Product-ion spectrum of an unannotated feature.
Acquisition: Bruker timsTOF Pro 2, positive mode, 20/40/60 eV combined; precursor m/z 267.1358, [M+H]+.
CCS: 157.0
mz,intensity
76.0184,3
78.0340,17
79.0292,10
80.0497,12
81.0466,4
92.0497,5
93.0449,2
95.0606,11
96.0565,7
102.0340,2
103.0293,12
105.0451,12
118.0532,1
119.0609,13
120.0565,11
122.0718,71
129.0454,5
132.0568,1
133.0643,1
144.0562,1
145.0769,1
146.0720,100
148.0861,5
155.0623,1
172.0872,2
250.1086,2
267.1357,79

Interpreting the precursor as [M+H]+ gives M = 267.1358 - 1.0073, i.e. 266.1285 Da.
Candidates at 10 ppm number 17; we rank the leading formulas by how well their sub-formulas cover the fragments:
C11H15FN6O -2.3 ppm, 98%
C14H14N6 +2.0 ppm, 97%
C13H19ClN4 -4.9 ppm, 94%
C13H18N2O4 +7.0 ppm, 40%
C8H16F2N6O2 -6.6 ppm, 13%
Equal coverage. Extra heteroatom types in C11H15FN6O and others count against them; C14H14N6 stands (+2.0 ppm, RDBE 11).
Peak-by-peak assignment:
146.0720 C8H8N3+, loss of C6H7N3
122.0718 C6H8N3+, loss of C8H7N3
120.0565 C6H6N3+, loss of C8H9N3
119.0609 C7H7N2+, loss of C7H8N4
105.0451 C6H5N2+, loss of C8H10N4
103.0293 C6H3N2+, loss of C8H12N4
80.0497 C5H6N+, loss of C9H9N5
79.0292 C4H3N2+, loss of C10H12N4
78.0340 C5H4N+, loss of C9H11N5
Fragmentation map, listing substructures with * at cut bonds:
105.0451 *c1ncccc1C#N
103.0293 *c1ncccc1C#N
80.0497 *c1cccnc1*
79.0292 *c1ncccn1
So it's N#Cc1cccnc1N1CCN(c2ncccn2)CC1, which fits C14H14N6.
